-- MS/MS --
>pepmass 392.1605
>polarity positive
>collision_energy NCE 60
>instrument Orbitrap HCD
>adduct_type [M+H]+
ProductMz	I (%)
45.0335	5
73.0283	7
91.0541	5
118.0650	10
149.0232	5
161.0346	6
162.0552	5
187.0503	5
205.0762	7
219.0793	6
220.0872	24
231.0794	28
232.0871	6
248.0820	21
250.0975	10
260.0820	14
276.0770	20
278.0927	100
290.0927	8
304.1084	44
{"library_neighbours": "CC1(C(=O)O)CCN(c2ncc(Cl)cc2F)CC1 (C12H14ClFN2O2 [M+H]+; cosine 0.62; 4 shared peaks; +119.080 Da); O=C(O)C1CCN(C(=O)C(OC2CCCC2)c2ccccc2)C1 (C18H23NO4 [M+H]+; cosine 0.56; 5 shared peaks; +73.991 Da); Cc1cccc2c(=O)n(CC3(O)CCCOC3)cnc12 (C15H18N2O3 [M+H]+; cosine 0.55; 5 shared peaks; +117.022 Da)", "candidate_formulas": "C22H21N3O4 (0.0 ppm), C17H24F3N3O2S (-2.3 ppm), C16H30N3O2PS2 (+3.9 ppm), C15H18FN9O3 (+4.0 ppm); 56 CHNOPSFCl formulas within 5 ppm", "formula": "C22H21N3O4", "class": "Organoheterocyclic compounds > Diazanaphthalenes > Benzodiazines", "name": "Icotinib", "smiles": "c1(Nc2ncnc3cc4c(cc23)OCCOCCOCCO4)cccc(C#C)c1"}
